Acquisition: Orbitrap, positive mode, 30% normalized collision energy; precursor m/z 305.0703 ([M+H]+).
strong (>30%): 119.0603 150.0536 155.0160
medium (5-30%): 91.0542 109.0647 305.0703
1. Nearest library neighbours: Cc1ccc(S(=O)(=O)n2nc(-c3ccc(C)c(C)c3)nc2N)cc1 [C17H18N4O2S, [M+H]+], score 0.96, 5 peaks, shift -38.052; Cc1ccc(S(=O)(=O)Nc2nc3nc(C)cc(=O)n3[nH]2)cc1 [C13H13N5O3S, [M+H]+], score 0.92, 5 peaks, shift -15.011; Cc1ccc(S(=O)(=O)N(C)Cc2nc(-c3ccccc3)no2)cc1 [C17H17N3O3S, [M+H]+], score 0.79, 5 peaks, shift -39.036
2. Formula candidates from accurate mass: C13H12N4O3S (0.0 ppm), C11H14F2N4S2 (+0.8 ppm), C8H13ClN8OS (+2.9 ppm); 32 CHNOPSFCl formulas within 5 ppm
3. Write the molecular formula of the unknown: C13H12N4O3S
4. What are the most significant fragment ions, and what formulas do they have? 155.0160 C7H7O2S+, 150.0536 C6H6N4O+, 91.0542 C7H7+
5. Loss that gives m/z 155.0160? C6H6N4O
6. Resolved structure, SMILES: Cc1ccc(S(=O)(=O)n2nc(-c3ccco3)nc2N)cc1
